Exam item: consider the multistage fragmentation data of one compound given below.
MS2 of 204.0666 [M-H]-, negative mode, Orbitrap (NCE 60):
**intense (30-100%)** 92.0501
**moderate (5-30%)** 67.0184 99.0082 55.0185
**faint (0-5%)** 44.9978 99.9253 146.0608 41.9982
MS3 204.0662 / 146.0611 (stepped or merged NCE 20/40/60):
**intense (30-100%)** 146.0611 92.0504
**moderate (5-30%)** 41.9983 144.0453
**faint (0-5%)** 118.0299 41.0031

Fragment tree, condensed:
C11H10NO3-, minus C2H2O2 gives C9H8NO-
FORMULA	C11H11NO3
SMILES	O=C(O)C1CC(=O)N(c2ccccc2)C1
